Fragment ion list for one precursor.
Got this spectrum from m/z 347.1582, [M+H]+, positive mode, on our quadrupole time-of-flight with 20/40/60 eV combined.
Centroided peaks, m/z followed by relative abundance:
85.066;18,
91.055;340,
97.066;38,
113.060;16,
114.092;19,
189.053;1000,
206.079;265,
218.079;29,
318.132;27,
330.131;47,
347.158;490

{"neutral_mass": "346.1504", "precursor_ion": "C16H22F3N2O3+", "fragments": "330.131 C16H19F3NO3+; 206.079 C9H11F3NO+; 189.053 C9H8F3O+; 97.066 C6H9O+", "neutral_losses": "H3N (ammonia) to 330.131", "formula": "C16H21F3N2O3", "rdbe": "6", "groups": "amide, primary amine, benzene ring, trifluoromethyl", "smiles": "NCC1(C(=O)NCc2ccccc2OCC(F)(F)F)CCOCC1", "name": "4-(aminomethyl)-N-{[2-(2,2,2-trifluoroethoxy)phenyl]methyl}oxane-4-carboxamide"}
